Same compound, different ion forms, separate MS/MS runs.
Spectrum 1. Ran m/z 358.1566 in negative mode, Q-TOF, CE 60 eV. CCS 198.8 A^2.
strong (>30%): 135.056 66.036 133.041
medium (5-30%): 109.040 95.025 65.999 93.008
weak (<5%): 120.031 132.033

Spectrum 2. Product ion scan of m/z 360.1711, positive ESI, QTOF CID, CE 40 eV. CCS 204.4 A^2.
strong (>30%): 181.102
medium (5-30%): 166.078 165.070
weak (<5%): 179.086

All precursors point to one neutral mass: 359.1639 from 358.1566 as [M-H]-, 359.1638 from 360.1711 as [M+H]+.
Formula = C22H21N3O2
Fragments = from the [M-H]- precursor, 135.056 C7H7N2O-; 133.041 C7H5N2O-; 109.040 C5H5N2O-; 95.025 C4H3N2O-; 93.008 C4HN2O-
Smiles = Cc1cccc(-c2cccc(CNC(=O)c3cc(=O)[nH]c(C4CC4)n3)c2)c1
